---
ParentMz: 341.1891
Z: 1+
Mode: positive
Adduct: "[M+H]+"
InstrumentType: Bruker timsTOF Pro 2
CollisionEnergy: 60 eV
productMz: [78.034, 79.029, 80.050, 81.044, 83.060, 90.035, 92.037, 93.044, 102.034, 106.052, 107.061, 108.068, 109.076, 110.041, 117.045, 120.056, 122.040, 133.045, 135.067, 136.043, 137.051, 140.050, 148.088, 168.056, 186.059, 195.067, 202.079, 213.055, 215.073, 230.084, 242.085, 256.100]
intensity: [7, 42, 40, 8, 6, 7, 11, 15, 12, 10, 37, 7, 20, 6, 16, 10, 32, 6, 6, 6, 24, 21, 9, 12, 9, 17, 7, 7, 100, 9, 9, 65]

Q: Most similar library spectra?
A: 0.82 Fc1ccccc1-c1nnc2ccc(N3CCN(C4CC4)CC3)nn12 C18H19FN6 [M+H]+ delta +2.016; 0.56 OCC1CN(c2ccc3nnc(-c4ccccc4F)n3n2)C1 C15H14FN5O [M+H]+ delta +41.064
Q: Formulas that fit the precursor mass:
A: C18H21FN6 (+1.9 ppm), C14H29FN2O4S (-4.1 ppm), C13H27F2N4O2P (-6.3 ppm), C13H30ClN4O2P (+6.9 ppm); 41 CHNOPSFCl formulas within 10 ppm
Q: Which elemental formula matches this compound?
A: C18H21FN6
Q: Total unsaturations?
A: 11
Q: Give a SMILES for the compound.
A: CC(C)N1CCN(c2ccc3nnc(-c4ccccc4F)n3n2)CC1
Q: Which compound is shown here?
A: 1-[3-(2-fluorophenyl)-[1,2,4]triazolo[4,3-b]pyridazin-6-yl]-4-(propan-2-yl)piperazine
